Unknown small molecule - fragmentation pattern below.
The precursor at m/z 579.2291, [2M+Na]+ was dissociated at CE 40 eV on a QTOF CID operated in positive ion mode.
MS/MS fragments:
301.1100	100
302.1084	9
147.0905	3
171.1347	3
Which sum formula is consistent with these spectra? C13H18N4OS. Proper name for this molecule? 5-cyclohexyl-N-[(2-methyl-1,3-thiazol-4-yl)methyl]-1,3,4-oxadiazol-2-amine. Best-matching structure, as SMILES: s1cc(CNc2nnc(C3CCCCC3)o2)nc1C.
